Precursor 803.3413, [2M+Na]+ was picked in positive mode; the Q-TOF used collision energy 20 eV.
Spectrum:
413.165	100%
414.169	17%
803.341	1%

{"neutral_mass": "390.1755", "formula": "C21H24F2N2O3"}
